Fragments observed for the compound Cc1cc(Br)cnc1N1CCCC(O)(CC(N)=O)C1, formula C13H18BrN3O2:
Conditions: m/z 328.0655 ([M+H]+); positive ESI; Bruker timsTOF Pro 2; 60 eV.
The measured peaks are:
77.0394 13 C6H5+
79.0550 10 C6H7+
90.0346 24 C6H4N+
91.0424 35 C6H5N+
142.9495 10
169.9604 100 C6H5BrN+
185.9793 15 C6H7BrN2+
186.9867 20 C6H8BrN2+
198.9870 44 C7H8BrN2+
222.9869 18 C9H8BrN2+
223.9959 11 C9H9BrN2+
225.0030 13 C9H10BrN2+
237.0035 13 C10H10BrN2+
249.0029 20 C11H10BrN2+
265.0343 29 C12H14BrN2+
